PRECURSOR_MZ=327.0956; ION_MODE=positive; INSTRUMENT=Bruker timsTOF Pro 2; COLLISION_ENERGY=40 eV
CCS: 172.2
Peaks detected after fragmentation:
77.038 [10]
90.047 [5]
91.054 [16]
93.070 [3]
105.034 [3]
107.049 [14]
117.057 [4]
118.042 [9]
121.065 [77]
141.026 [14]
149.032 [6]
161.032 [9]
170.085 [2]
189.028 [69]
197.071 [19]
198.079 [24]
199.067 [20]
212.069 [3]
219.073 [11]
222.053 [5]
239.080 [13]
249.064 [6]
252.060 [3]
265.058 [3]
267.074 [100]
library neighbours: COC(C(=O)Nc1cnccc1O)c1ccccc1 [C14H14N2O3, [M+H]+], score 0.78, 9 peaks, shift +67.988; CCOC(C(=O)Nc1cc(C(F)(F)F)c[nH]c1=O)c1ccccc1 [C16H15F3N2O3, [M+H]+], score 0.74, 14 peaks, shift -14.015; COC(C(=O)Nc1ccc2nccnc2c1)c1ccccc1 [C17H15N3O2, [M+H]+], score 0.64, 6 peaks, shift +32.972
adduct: [M+H]+
formula: C15H13F3N2O3
diagnostic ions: 91.054 = benzyl/tropylium; 77.038 = phenyl
smiles: COC(C(=O)Nc1cc(C(F)(F)F)c[nH]c1=O)c1ccccc1
